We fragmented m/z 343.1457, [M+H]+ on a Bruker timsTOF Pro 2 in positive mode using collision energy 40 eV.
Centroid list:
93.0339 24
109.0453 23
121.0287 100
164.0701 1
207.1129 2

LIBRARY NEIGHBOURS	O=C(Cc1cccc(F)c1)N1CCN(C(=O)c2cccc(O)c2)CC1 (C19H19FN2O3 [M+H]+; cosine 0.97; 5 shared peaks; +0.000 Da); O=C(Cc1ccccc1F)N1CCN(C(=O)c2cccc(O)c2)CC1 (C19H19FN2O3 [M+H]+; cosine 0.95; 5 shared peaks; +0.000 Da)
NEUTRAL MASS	342.1380
FORMULA	C19H19FN2O3
DIAGNOSTIC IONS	109.0453 = fluorobenzyl
GROUPS	amide, phenol, benzene ring, piperazine, aryl fluoride
SMILES	O=C(Cc1ccc(F)cc1)N1CCN(C(=O)c2cccc(O)c2)CC1
